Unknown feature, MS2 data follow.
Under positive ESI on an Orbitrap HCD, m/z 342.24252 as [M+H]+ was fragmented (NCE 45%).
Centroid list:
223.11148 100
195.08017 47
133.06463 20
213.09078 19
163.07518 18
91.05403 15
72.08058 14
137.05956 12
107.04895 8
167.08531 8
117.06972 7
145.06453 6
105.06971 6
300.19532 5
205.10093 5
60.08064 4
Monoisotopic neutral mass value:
341.2355
Assign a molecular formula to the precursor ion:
C22H32NO2+
Major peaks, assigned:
223.11148 C16H15O+; 213.09078 C14H13O2+; 195.08017 C14H11O+; 163.07518 C10H11O2+; 133.06463 C9H9O+
Note: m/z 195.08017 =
C14H11O+
Going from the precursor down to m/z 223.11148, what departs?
C6H17NO
Characteristic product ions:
107.04895 = hydroxybenzyl, 91.05403 = benzyl/tropylium
State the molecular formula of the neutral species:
C22H31NO2
Total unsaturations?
8
Which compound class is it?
Diphenylmethanes
Which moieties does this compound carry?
phenol; alcohol; tertiary amine; benzene ring
SMILES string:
CC(C)N(CCC(c1ccccc1)c1cc(CO)ccc1O)C(C)C
What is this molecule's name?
Desfesoterodine
